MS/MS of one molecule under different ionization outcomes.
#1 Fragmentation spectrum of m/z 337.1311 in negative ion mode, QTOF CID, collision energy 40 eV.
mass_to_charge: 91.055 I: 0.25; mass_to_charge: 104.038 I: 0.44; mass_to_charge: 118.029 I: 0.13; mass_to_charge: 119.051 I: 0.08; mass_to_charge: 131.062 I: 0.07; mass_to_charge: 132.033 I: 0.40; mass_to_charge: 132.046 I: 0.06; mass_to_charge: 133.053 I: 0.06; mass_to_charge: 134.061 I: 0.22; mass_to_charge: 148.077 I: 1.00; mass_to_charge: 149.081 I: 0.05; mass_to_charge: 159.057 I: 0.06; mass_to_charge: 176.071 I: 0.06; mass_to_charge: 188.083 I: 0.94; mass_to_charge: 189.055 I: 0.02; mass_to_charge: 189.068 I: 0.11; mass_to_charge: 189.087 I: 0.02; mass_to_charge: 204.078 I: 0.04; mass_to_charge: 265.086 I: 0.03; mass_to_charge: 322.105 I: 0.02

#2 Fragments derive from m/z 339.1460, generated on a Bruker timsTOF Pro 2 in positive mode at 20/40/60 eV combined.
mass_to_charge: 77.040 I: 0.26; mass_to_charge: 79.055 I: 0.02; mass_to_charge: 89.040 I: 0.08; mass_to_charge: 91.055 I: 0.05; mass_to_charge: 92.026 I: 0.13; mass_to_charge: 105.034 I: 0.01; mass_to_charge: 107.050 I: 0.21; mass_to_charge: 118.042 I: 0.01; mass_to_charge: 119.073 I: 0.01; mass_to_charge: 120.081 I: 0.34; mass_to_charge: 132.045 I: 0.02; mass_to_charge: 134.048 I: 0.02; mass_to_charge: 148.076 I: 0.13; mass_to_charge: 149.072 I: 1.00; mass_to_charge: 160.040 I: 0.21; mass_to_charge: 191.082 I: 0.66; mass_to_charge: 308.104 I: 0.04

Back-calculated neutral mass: 338.1384 from 337.1311 as [M-H]-; 338.1387 from 339.1460 as [M+H]+.
formula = C18H18N4O3
fragments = from the [M-H]- precursor, 188.083 C10H10N3O-; 148.077 C9H10NO-; 134.061 C8H8NO-; 132.033 C7H4N2O-; 91.055 C7H7-
smiles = CNC(=O)c1ccc(CNc2nc(-c3cccc(OC)c3)no2)cc1
